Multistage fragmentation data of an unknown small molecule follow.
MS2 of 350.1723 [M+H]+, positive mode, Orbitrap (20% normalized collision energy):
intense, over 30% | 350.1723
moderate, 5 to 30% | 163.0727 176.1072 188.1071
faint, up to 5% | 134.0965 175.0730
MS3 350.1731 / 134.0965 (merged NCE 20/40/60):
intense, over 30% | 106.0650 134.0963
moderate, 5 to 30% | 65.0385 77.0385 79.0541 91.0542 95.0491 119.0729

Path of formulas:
C18H20N7O+, minus C9H8N6O gives C9H12N+
- What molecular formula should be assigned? C18H19N7O
- Suggested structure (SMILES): CCN(C(=O)C1CN(c2cc(-n3cncn3)ncn2)C1)c1ccccc1
